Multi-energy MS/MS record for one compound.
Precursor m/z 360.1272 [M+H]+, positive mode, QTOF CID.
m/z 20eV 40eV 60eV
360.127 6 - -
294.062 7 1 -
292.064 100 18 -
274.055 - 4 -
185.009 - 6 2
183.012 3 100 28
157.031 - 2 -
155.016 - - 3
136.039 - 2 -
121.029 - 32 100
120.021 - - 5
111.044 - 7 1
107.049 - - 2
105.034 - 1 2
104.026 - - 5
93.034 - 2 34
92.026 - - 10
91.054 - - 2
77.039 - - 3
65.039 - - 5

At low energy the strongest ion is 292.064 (C14H14NO4S+), but at high energy 121.029 (C7H5O2+) outgrows it.
1. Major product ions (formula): 292.064 C14H14NO4S+; 183.012 C8H7O3S+; 121.029 C7H5O2+; 93.034 C6H5O+; 92.026 C6H4O+
2. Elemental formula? C19H21NO4S
3. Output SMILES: CS(=O)(=O)c1ccc(C(=O)Nc2cccc(OC3CCCC3)c2)cc1
